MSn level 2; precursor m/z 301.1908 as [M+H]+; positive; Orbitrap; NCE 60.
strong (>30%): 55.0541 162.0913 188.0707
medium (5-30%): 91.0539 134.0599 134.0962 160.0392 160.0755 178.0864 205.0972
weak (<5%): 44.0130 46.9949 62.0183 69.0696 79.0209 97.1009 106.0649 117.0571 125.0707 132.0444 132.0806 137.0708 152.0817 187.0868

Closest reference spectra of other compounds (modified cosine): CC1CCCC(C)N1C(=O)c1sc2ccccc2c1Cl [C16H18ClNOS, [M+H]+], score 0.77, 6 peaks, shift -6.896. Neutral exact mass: 300.1838. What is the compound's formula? C18H24N2O2. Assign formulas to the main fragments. 188.0707 C11H10NO2+; 162.0913 C10H12NO+; 55.0541 C4H7+. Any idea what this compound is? N-CYCLOHEPTYL-1-ETHYL-2-OXO-2,3-DIHYDRO-1H-INDOLE-5-CARBOXAMIDE. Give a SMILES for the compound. N(C(=O)c1ccc2c(c1)CC(=O)N2CC)C1CCCCCC1.
